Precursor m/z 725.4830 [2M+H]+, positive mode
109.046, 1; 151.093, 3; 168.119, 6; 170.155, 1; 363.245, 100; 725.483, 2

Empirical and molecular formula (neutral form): C21H31FN2O2. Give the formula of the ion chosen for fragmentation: C42H63F2N4O4+. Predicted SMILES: CC(C)(CNC(=O)NC1CCC2(CCOCC2)CC1)c1cccc(F)c1. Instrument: Bruker timsTOF Pro 2. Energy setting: 20/40/60 eV combined. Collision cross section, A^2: 283.5.
